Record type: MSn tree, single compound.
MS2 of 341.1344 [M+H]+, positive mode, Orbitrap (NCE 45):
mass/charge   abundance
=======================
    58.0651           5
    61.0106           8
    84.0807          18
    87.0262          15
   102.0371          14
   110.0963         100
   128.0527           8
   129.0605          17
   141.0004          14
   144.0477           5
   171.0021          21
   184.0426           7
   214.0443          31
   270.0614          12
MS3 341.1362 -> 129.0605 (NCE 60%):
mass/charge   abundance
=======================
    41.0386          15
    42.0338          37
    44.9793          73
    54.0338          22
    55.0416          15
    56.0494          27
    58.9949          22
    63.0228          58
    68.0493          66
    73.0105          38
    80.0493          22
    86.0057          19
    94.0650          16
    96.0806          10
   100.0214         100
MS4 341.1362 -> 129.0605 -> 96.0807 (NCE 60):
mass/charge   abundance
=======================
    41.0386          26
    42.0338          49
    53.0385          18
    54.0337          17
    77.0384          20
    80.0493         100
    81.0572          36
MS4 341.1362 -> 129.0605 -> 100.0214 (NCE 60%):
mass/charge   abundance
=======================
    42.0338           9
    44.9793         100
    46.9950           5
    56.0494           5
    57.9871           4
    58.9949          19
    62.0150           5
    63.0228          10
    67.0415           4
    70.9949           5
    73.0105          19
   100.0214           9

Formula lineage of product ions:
C16H25N2O2S2+ -(C10H14NO2S)-> C6H11NS+ -(HS)-> C6H10N+
C16H25N2O2S2+ -(C10H14NO2S)-> C6H11NS+ -(C2H5)-> C4H6NS+
1. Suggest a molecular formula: C16H24N2O2S2
2. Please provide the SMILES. O=S(=O)(c1ccccc1)N1CCCSCC1CN1CCCC1
